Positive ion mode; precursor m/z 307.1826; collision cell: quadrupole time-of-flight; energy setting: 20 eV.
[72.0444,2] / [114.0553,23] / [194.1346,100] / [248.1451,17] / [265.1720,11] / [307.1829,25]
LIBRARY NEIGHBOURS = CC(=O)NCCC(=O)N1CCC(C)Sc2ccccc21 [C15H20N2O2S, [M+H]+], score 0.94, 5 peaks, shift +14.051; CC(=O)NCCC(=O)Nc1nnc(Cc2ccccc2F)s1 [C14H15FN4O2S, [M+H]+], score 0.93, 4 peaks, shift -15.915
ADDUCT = [M+H]+
CANDIDATE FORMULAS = C14H24F2N2O3 (-0.6 ppm), C17H23FN2O2 (+3.2 ppm), C9H22N8O4 (-3.5 ppm), C12H23F5N2O (+7.4 ppm), C22H23F (-10.0 ppm); 20 CHNOPSFCl formulas within 10 ppm
FORMULA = C17H23FN2O2
SMILES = CC(=O)NCCC(=O)N1CCC(Cc2ccc(F)cc2)CC1
